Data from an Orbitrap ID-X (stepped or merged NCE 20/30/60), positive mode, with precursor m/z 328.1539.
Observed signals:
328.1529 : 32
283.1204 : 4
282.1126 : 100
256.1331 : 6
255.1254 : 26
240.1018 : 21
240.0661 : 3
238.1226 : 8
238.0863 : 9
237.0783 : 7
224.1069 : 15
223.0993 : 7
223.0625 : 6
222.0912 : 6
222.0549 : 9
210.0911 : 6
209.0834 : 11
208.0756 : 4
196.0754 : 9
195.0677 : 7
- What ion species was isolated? [M+H]+
- What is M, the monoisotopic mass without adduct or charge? 327.1471
- Which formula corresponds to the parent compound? C19H21NO4
- Can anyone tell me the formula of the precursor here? C19H22NO4+
- Functional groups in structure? ester; alcohol; methoxy; benzene ring; indole
- Structure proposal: CCOC(=O)c1c(C)n(CCO)c2c1cc(OC)c1ccccc12
- Which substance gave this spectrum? ethyl 1-(2-hydroxyethyl)-5-methoxy-2-methylbenzo[g]indole-3-carboxylate
